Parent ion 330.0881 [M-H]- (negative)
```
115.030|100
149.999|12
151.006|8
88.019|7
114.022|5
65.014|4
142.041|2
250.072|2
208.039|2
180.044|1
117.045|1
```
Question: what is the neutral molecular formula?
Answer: C14H14ClN7O
Question: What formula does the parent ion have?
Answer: C14H13ClN7O-
Question: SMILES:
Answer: Cc1nn(C)c(C)c1NC(=O)c1ccc(-n2cnnn2)cc1Cl
Question: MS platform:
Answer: Bruker timsTOF Pro 2
Question: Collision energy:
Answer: 60 eV
Question: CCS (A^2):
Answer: 180.7
